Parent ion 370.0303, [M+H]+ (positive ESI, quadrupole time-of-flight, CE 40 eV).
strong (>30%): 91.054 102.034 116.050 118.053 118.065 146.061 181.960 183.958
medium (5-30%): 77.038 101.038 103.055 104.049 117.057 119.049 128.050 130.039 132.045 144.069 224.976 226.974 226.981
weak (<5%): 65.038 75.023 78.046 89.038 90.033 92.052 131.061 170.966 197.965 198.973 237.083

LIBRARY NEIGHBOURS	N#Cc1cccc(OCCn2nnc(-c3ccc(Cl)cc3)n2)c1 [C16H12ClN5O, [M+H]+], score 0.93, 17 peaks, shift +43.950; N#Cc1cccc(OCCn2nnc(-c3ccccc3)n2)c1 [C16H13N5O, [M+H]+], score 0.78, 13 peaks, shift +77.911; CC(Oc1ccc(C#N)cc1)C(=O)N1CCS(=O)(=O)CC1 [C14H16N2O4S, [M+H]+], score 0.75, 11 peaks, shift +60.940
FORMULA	C16H12BrN5O
FRAGMENTS	146.061 C9H8NO+, 118.065 C8H8N+, 91.054 C7H7+
SMILES	Brc1ccc(-c2nnn(CCOc3cccc(C#N)c3)n2)cc1
